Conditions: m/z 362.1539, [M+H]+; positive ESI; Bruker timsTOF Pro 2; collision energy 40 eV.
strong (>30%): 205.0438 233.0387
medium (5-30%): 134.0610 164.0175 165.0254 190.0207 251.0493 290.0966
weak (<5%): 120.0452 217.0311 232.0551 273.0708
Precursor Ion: C18H24N3O3S+
Formula: C18H23N3O3S
Smiles: COc1ccc(Nc2nc(C(=O)N3CC(C)OCC3(C)C)cs2)cc1
